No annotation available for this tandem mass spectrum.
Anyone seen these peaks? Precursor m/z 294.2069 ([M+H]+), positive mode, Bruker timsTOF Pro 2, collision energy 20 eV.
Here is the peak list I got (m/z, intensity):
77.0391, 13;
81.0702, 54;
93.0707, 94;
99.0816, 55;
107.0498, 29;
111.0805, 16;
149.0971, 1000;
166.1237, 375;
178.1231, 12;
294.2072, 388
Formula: C17H27NO3
Smiles: c1ccc(CNC2(CCO)CCOCC2)cc1OC(C)C
